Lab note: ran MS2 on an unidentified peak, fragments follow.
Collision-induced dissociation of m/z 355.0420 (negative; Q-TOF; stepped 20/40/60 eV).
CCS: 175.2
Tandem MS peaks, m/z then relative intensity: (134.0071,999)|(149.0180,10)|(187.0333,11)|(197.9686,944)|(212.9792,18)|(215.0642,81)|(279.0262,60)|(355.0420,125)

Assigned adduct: [M-H]-. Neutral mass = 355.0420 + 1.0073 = 356.0493 Da.
Accurate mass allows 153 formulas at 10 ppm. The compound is C14H16N2O5S2 (-2.2 ppm, 8 rings plus double bonds).
Fragment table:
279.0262 C12H11N2O2S2-, loss of C2H4O3
197.9686 C7H4NO2S2-, loss of C7H11NO3
134.0071 C7H4NS-, loss of C7H11NO5S
Each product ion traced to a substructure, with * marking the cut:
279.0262 *CC1(*)CCCN1S(=O)(=O)c1cnc2ccsc2c1
197.9686 *S(=O)(=O)c1cnc2ccsc2c1
134.0071 *c1cnc2ccsc2c1
This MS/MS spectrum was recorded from COCC1(C(=O)O)CCCN1S(=O)(=O)c1cnc2ccsc2c1, which has the formula C14H16N2O5S2.
